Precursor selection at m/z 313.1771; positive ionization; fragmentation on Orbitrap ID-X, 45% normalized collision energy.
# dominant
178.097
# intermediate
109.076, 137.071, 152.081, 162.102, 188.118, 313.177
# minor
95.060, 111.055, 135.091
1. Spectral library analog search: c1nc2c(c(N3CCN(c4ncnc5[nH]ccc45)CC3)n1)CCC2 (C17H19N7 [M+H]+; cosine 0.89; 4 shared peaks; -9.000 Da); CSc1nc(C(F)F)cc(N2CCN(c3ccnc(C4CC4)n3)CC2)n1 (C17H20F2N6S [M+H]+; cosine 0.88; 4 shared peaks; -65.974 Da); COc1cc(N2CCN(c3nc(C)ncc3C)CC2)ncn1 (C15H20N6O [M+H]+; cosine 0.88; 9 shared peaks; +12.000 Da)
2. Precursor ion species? [M+H]+
3. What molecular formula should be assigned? C16H20N6O
4. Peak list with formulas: 188.118 C11H14N3+, 178.097 C9H12N3O+, 162.102 C9H12N3+, 152.081 C7H10N3O+, 137.071 C7H9N2O+
5. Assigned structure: COc1cc(N2CCN(c3ccnc(C4CC4)n3)CC2)ncn1
